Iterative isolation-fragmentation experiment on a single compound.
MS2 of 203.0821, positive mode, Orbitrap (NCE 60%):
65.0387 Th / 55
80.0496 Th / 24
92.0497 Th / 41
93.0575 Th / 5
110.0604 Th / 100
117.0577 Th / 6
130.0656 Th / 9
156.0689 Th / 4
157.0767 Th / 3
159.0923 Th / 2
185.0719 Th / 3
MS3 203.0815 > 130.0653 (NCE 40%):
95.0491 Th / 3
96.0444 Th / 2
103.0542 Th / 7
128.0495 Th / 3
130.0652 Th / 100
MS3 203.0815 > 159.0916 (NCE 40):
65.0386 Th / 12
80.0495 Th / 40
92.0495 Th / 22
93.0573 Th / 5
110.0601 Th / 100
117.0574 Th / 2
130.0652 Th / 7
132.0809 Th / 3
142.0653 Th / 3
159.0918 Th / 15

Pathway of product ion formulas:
C11H11N2O2+ -(CO2)-> C10H11N2+
ADDUCT: [M+H]+
FORMULA: C11H10N2O2
SMILES: n1(Cc2ccccn2)cccc1C(=O)O
